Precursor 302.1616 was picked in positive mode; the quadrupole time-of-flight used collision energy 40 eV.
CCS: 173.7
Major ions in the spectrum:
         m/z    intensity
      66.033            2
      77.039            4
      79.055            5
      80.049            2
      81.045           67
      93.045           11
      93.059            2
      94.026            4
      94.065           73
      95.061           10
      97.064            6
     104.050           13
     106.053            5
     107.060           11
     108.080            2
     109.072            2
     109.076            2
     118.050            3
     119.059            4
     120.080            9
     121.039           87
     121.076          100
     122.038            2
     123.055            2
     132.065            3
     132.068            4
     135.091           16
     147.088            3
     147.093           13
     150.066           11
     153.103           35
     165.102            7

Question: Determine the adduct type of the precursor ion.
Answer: [M+H]+
Question: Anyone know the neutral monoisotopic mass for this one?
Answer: 301.1539
Question: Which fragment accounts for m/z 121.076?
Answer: C7H9N2+
Question: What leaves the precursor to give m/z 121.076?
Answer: C8H11N3O2
Question: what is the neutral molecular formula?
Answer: C15H19N5O2
Question: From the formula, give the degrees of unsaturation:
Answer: 9
Question: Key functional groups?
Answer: amide, pyrazole, pyrimidine
Question: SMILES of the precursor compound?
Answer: c1ncnc(C)c1C(=O)NCC1CCCOC1c1cn[nH]c1
